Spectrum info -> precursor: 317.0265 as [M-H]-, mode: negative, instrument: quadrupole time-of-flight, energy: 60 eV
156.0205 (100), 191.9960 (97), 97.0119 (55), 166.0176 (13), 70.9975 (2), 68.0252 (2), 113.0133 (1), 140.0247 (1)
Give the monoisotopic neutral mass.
318.0342
Best-fit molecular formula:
C14H11ClN4OS
Structure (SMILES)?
Cc1ccc(C(=O)Nc2cc(Cl)ccc2-n2cncn2)s1
What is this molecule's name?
N-[5-chloro-2-(1H-1,2,4-triazol-1-yl)phenyl]-5-methylthiophene-2-carboxamide
